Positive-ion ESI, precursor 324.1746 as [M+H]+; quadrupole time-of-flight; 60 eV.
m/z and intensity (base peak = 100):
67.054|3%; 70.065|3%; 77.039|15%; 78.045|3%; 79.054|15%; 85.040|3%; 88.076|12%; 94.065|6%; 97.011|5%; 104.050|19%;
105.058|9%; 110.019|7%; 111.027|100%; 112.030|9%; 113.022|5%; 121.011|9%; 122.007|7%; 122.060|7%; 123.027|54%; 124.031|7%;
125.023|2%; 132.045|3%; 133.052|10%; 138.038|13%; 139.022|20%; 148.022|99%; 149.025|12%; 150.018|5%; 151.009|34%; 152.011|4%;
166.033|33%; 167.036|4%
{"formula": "C16H25N3O2S", "groups": "tertiary amine; urea; morpholine; thiophene", "name": "N-[2-methyl-2-(morpholin-4-yl)propyl]-4H,5H,6H,7H-thieno[3,2-c]pyridine-5-carboxamide", "smiles": "CC(C)(CNC(=O)N1CCc2sccc2C1)N1CCOCC1"}
